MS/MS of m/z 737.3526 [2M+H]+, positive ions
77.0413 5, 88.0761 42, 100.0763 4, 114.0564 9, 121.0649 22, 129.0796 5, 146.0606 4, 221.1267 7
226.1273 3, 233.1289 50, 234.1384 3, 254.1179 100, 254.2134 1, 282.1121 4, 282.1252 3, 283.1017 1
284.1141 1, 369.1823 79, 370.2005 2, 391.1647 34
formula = C21H24N2O4
precursor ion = C42H49N4O8+
groups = amide, benzene ring, morpholine
smiles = Cc1cccc(OCC(=O)Nc2ccc(CC(=O)N3CCOCC3)cc2)c1
instrument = Bruker timsTOF Pro 2
collision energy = 60 eV
ccs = 275.7
